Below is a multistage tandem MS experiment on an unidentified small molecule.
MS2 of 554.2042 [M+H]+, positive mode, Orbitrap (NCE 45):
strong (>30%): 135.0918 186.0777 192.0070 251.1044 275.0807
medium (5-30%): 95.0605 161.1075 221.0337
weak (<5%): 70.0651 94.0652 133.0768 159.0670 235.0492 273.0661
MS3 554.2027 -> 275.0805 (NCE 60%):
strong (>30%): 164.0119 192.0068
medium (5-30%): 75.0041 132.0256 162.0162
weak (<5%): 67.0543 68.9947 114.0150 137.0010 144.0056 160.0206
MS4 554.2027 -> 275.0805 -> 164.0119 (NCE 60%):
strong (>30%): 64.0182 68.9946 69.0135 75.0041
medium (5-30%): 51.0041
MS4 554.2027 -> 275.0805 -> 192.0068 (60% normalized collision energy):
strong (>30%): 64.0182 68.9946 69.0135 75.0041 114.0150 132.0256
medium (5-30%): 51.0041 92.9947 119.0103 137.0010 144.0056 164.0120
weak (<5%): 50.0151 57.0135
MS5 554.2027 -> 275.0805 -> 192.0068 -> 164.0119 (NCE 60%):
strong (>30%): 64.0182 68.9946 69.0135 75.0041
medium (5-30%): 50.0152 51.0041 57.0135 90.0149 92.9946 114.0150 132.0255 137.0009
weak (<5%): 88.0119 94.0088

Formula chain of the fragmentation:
C26H24F4N9O+ -(C14H13N7)-> C12H11F4N2O+ -(C6H9NO)-> C6H2F4N+
C26H24F4N9O+ -(C14H13N7)-> C12H11F4N2O+ -(C5H9N)-> C7H2F4NO+ -(CO)-> C6H2F4N+
1. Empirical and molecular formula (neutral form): C26H23F4N9O
2. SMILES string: FC(F)(F)c1nccc(C(=O)N2CCC(N3CC(CC#N)(n4cc(-c5ncnc6[nH]ccc56)cn4)C3)CC2)c1F
3. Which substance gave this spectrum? Itacitinib
